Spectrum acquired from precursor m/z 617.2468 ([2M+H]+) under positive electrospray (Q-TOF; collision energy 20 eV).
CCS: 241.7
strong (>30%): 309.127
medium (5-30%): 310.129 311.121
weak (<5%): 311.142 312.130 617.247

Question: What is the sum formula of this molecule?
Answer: C15H20N2O3S
Question: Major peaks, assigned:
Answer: 309.127 C15H21N2O3S+
